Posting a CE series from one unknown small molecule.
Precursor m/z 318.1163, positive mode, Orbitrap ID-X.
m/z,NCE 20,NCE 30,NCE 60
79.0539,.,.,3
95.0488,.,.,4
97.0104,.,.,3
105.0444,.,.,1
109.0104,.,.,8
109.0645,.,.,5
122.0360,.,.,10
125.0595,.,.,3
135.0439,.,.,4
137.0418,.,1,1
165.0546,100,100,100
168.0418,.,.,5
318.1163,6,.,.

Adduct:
[M+H]+
Formula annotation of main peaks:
165.0546 C9H9O3+; 122.0360 C7H6O2+
So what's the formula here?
C17H19NO3S
Which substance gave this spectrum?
2,4-dimethoxy-N-{[1-(thiophen-3-yl)cyclopropyl]methyl}benzamide
In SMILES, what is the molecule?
c1(C(=O)NCC2(c3ccsc3)CC2)ccc(OC)cc1OC
